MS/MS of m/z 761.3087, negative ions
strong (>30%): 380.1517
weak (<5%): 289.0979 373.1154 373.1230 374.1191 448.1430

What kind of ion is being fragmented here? [2M-H]-. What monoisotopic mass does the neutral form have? 381.1576. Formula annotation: C22H23NO5. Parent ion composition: C44H45N2O10-. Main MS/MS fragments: 380.1517 C22H22NO5-. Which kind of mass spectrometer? Bruker timsTOF Pro 2. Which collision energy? 40 eV. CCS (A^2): 272.2.
